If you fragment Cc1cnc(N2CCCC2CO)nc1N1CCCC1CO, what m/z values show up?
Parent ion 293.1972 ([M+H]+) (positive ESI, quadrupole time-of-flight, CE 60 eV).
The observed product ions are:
175.1009, 100 | 203.1298, 89 C11H15N4+ | 108.0558, 87 C5H6N3+
163.0986, 84 C8H11N4+ | 149.0830, 77 C7H9N4+ | 201.1143, 75 C11H13N4+
215.1299, 69 C12H15N4+ | 84.0810, 65 C5H10N+
Ion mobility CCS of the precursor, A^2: 168.8
